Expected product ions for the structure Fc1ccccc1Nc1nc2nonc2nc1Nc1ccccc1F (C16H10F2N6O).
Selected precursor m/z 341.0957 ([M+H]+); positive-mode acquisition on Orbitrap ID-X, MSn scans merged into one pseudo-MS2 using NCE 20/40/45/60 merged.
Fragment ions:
strong (>30%): 75.023 [C6H3+] 83.029 122.040 136.043 137.051 162.046 341.095 [C16H11F2N6O+]
medium (5-30%): 57.013 63.023 90.034 [C6H4N+] 109.032 110.040 [C6H5FN+] 111.048 113.040 121.032 123.035 135.035 161.038 163.054 189.057
